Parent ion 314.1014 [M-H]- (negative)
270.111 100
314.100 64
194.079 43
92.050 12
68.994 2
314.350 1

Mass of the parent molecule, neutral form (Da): 315.1082. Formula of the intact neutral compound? C15H16F3NO3. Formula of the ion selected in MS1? C15H15F3NO3-. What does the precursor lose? CO2 (carbon dioxide) to 270.111. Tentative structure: c1ccc(NC(=O)C2CCCC(C(F)(F)F)C2)cc1C(=O)O. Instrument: Bruker timsTOF Pro 2. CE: 20/40/60 eV combined. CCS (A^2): 178.6.
